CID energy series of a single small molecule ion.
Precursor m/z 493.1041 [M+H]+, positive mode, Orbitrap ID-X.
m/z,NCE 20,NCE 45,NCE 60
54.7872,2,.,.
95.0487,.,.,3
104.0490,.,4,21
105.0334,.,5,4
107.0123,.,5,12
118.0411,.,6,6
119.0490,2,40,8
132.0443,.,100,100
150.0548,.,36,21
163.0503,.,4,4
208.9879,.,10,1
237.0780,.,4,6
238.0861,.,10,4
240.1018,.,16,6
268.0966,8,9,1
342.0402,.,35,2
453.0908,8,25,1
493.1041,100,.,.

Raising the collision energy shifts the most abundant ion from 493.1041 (C23H20F3N2O5S+) to 132.0443 (C8H6NO+).
Which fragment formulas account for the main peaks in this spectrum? 453.0908 C23H18FN2O5S+, 342.0402 C15H11F3NO3S+, 240.1018 C15H14NO2+, 238.0861 C15H12NO2+, 208.9879 C7H4F3O2S+, 150.0548 C8H8NO2+, 132.0443 C8H6NO+, 119.0490 C8H7O+. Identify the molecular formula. C23H19F3N2O5S. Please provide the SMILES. O=C(Nc1ccc2c(c1)OCCO2)c1ccc(CNS(=O)(=O)c2cccc(C(F)(F)F)c2)cc1.
